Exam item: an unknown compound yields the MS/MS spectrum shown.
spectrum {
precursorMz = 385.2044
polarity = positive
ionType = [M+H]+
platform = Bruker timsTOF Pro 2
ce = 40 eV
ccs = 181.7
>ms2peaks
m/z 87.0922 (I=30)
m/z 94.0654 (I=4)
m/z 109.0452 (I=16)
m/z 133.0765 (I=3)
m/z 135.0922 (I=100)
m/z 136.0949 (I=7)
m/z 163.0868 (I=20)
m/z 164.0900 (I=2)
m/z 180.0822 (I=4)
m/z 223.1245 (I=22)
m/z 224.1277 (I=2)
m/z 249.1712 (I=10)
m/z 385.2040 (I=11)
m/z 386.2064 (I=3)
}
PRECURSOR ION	C21H26FN4O2+
DIAGNOSTIC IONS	109.0452 = fluorobenzyl
FORMULA	C21H25FN4O2
SMILES	Cn1ncc2c1CC(C(=O)N1CCN(C(=O)Cc3ccccc3F)CC1)CC2
NAME	2-(2-fluorophenyl)-1-[4-(1-methyl-4,5,6,7-tetrahydro-1H-indazole-6-carbonyl)piperazin-1-yl]ethan-1-one
